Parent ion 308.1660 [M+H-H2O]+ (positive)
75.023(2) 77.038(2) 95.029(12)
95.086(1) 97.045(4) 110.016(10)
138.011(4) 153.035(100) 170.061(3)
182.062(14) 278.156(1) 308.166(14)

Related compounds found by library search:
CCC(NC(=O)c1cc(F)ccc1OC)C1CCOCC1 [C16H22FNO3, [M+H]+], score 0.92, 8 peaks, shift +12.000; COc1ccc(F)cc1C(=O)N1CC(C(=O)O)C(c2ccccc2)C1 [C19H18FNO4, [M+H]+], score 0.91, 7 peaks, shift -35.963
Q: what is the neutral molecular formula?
C17H24FNO4
Enter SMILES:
O=C(NCC(C)(C)C1(O)CCOCC1)c1cc(F)ccc1OC
MS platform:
Bruker timsTOF Pro 2
Which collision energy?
20/40/60 eV combined
Collision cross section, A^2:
170.1
